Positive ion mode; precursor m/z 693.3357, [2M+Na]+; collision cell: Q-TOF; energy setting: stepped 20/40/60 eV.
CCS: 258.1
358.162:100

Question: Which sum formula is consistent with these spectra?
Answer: C18H25NO5
Question: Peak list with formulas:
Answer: 358.162 C18H25NNaO5+
